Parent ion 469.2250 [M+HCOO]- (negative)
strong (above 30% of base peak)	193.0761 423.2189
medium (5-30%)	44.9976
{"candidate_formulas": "C27H28N4O (+1.1 ppm), C19H32N6O3S (+2.7 ppm), C18H34ClF5N2O (-2.8 ppm), C18H33F5O5 (+4.7 ppm); 45 CHNOPSFCl formulas within 5 ppm", "formula": "C27H28N4O", "precursor_ion": "C28H29N4O3-", "fragments": "423.2189 C27H27N4O-", "neutral_losses": "CH2O2 (formic acid from the adduct) to 423.2189", "smiles": "n1c(-c2ccccc2)n(C(C(=O)NCc2ccccc2)C2CCNCC2)c2ccccc12", "instrument": "Orbitrap ID-X", "collision_energy": "stepped or merged NCE 15/20/60"}
